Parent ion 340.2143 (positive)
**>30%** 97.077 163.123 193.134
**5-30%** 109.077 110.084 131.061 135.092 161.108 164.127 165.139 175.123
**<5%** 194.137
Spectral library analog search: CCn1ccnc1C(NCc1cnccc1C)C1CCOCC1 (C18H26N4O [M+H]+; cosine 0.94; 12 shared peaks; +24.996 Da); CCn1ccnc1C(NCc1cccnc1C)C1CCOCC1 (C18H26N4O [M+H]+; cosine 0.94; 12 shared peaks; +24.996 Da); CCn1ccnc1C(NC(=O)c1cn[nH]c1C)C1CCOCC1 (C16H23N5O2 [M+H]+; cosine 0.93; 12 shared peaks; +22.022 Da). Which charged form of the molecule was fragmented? [M+H]+. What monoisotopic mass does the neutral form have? 339.2059. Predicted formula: C19H25N5O. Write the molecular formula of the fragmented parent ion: C19H26N5O+. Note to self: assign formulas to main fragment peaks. 193.134 C11H17N2O+; 163.123 C10H15N2+; 97.077 C5H9N2+. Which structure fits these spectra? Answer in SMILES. CCn1ccnc1C(NCc1ccc2cn[nH]c2c1)C1CCOCC1. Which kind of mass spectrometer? Bruker timsTOF Pro 2. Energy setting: 40 eV. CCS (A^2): 181.5.
